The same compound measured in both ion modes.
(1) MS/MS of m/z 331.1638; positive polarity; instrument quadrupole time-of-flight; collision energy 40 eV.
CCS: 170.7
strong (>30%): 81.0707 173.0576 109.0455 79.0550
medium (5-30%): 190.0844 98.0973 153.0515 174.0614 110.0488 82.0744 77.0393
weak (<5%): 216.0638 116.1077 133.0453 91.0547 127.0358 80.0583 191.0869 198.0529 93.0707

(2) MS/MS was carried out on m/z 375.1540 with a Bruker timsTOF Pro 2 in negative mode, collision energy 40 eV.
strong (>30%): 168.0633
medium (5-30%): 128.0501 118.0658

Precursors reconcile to 330.1565 from 331.1638 as [M+H]+, 330.1558 from 375.1540 as [M+HCOO]-.
{"formula": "C16H21F3N2O2", "fragments": "from the [M+H]+ precursor, 190.0844 C9H11F3N+; 173.0576 C9H8F3+; 153.0515 C9H7F2+; 98.0973 C6H12N+; 81.0707 C6H9+", "smiles": "CC1(C)C(O)CC1NC(=O)NC(Cc1ccccc1)C(F)(F)F"}
